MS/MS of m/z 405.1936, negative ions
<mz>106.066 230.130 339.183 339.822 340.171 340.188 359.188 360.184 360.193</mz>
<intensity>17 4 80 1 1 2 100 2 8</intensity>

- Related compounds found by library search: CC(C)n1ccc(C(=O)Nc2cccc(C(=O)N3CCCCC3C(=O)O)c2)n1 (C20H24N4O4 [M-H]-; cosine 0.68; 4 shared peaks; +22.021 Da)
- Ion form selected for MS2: [M+HCOO]-
- MolecularFormula: C19H25FN4O2
- Peak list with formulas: 359.188 C19H24FN4O2-; 339.183 C19H23N4O2-; 230.130 C13H16N3O-; 106.066 C7H8N-
- Equivalents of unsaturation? 9
- Give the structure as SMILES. Cc1ccc(CC(=O)NCC2CC(F)CN2Cc2c(C)noc2C)cn1
- MS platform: Bruker timsTOF Pro 2
- CE: 20 eV
- CCS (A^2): 202.7
